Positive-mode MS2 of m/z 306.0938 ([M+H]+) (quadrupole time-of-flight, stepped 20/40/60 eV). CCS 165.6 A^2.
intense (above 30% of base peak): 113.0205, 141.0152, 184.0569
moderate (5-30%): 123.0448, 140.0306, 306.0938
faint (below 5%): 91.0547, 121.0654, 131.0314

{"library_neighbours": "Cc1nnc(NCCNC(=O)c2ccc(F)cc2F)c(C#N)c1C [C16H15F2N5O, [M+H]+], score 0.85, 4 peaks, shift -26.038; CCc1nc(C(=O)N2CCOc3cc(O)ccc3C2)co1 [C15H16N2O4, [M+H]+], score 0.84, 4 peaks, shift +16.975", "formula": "C16H13F2NO3", "name": "4-(3,5-difluorobenzoyl)-2,3,4,5-tetrahydro-1,4-benzoxazepin-8-ol", "smiles": "Fc1cc(F)cc(C(=O)N2CCOc3cc(O)ccc3C2)c1"}
